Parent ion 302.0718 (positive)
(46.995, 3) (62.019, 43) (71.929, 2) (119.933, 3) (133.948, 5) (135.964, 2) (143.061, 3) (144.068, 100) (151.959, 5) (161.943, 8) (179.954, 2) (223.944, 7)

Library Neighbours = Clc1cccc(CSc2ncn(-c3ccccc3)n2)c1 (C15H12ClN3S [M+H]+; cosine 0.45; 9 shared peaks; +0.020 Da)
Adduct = [M+H]+
Formula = C13H11N5O2S
Fragments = 144.068 C9H8N2+; 143.061 C9H7N2+
Instrument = Orbitrap ID-X
Collision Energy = 30% (normalized)
